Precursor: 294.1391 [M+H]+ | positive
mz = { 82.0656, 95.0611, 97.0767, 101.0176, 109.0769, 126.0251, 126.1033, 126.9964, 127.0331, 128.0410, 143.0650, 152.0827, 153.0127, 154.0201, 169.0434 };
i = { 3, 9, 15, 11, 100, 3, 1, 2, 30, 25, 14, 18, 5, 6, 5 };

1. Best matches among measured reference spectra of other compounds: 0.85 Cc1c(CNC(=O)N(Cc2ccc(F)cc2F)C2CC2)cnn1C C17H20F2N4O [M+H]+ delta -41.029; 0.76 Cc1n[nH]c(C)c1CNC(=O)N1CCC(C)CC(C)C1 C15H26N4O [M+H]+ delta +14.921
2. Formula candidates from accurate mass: C10H20FN5O2S (-1.2 ppm), C8H14F3N9 (-2.1 ppm), C13H19N5OS (+2.7 ppm); 22 CHNOPSFCl formulas within 10 ppm
3. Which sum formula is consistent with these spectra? C13H19N5OS
4. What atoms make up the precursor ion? C13H20N5OS+
5. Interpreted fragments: 152.0827 C7H10N3O+; 128.0410 C5H8N2S+; 127.0331 C5H7N2S+; 109.0769 C6H9N2+; 97.0767 C5H9N2+
6. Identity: 1-[(1,3-dimethyl-1H-pyrazol-5-yl)methyl]-3-[5-(propan-2-yl)-1,3-thiazol-2-yl]urea
7. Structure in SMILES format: Cc1cc(CNC(=O)Nc2ncc(C(C)C)s2)n(C)n1
8. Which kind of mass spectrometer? Bruker timsTOF Pro 2
9. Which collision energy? 60 eV
10. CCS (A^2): 176.0
